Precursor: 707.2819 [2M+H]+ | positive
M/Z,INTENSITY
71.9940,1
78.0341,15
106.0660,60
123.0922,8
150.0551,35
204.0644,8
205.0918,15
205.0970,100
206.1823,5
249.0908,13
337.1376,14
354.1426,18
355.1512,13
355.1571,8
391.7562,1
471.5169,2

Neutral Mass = 353.1376
Formula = C19H19N3O4
Fragments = 205.0970 C11H13N2O2+, 150.0551 C8H8NO2+, 106.0660 C7H8N+
Smiles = CC(NC(=O)C1CC(=O)N(c2ccc3c(c2)OCO3)C1)c1ccccn1
Name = 1-(1,3-dioxaindan-5-yl)-5-oxo-N-[1-(pyridin-2-yl)ethyl]pyrrolidine-3-carboxamide
Instrument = Bruker timsTOF Pro 2
Collision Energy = 60 eV
Ccs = 246.8
